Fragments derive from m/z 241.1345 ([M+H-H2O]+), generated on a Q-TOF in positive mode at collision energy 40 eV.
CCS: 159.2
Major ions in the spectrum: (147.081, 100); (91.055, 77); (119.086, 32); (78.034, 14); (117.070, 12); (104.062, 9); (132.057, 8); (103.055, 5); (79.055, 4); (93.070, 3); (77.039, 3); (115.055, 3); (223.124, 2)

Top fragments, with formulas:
147.081 C10H11O+, 119.086 C9H11+, 91.055 C7H7+
Interpret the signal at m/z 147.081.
C10H11O+
The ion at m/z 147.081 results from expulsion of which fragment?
C5H6N2
Do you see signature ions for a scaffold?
91.055 = benzyl/tropylium, 77.039 = phenyl
What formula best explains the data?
C15H18N2O2
Translate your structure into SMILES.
Cc1noc(C)c1NC(=O)CCCc1ccccc1
